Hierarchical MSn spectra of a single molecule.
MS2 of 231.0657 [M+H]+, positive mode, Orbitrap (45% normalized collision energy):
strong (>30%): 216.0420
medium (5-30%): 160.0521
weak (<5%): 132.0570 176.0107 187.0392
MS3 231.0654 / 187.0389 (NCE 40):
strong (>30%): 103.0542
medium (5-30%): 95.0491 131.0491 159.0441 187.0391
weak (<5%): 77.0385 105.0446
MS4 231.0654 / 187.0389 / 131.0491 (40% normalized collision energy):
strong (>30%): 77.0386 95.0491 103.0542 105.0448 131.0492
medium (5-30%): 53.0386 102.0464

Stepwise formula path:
C13H11O4+, minus C2H4O gives C11H7O3+, minus C2O2 gives C9H7O+
Suggest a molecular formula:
C13H10O4
Identify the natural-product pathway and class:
Polyketides; Chromanes; Chromones
What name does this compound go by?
Visnagin
Structural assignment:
COc1c2ccoc2cc2oc(C)cc(=O)c12
